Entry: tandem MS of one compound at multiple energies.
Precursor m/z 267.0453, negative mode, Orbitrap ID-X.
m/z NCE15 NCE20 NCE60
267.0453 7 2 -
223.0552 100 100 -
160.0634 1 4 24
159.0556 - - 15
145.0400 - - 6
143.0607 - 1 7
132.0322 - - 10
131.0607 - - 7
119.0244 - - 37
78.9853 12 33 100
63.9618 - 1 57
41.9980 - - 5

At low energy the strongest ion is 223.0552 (C10H11N2O2S-), but at high energy 78.9853 (CH3O2S-) outgrows it.
{"adduct": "[M-H]-", "formula": "C11H12N2O4S", "smiles": "CS(=O)(=O)c1ncc(C#CCCCC(=O)O)cn1"}
